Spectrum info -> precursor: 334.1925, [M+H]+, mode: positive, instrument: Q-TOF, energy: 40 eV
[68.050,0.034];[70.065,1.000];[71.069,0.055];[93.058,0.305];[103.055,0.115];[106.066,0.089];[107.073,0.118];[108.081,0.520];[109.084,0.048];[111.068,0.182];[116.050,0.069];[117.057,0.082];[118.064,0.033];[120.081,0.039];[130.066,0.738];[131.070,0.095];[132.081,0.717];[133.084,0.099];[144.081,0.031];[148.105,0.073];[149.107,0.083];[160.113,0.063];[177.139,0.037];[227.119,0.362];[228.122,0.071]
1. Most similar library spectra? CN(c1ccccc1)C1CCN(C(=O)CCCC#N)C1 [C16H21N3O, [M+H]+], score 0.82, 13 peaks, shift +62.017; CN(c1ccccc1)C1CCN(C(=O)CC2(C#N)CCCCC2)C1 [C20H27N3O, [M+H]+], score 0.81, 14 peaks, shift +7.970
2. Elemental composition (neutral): C21H23N3O
3. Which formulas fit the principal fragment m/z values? 132.081 C9H10N+, 130.066 C9H8N+, 70.065 C4H8N+
4. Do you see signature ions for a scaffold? 70.065 = pyrrolinium (proline/pyrrolidine immonium)
5. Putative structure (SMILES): CN(c1ccccc1)C1CCN(C(=O)CCc2ccc(C#N)cc2)C1
